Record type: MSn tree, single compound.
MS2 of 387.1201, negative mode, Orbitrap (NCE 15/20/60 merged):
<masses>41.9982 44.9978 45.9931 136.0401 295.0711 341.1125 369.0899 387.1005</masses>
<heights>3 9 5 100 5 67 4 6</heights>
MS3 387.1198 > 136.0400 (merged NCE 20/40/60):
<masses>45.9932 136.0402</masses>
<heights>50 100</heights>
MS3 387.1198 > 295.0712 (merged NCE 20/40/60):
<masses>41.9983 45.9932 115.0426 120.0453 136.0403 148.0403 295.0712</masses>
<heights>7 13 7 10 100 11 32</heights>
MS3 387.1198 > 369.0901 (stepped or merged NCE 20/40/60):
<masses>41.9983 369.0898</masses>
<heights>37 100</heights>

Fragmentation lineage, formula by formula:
C19H19N2O7- -(C12H13NO5)-> C7H6NO2-
C19H19N2O7- -(C3H8O3)-> C16H11N2O4-
adduct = [M+HCOO]-
formula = C18H18N2O5
class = Organic acids and derivatives > Carboxylic acids and derivatives > Amino acids, peptides, and analogues
smiles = C(c1ccc([N+](=O)[O-])cc1)C(NC(=O)c1ccccc1)C(=O)OCC
